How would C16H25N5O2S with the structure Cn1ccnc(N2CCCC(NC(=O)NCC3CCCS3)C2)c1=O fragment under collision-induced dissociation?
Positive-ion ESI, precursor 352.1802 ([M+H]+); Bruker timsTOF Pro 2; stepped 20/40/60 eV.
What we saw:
352.1805 <15>
235.1195 <100>
209.1403 <8>
192.1139 <47>
164.0826 <32>
138.0670 <8>
111.0565 <2>
101.0427 <21>
Ion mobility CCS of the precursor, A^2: 183.1
